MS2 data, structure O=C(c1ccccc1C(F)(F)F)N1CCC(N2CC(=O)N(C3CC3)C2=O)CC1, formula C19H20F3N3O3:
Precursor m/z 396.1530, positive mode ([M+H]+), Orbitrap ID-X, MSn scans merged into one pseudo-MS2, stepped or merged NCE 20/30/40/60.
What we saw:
**dominant** 145.026 [C7H4F3+] 173.021 [C8H4F3O+]
**intermediate** 68.049 [C4H6N+] 75.004 75.023 [C6H3+] 95.029 113.040 123.035 125.020 [C7H3F2+] 182.041 [C9H6F2NO+] 236.088 [C13H12F2NO+] 376.146 [C19H20F2N3O3+] 396.152 [C19H21F3N3O3+]
**minor** 130.029 [C8H4NO+] 179.081 [C9H11N2O2+] 207.113 [C11H15N2O2+]
